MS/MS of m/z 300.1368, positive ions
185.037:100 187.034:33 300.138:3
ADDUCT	[M+H]+
NEUTRAL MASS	299.1288
FORMULA	C15H22ClNO3
GROUPS	alcohol; methoxy; secondary amine; benzene ring; aryl chloride
SMILES	O(C)c1ccc(CNC2CCC(O)CC2)c(Cl)c1OC
NAME	4-{[(2-chloro-3,4-dimethoxyphenyl)methyl]amino}cyclohexan-1-ol
INSTRUMENT	Bruker timsTOF Pro 2
COLLISION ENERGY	20 eV
CCS	172.2
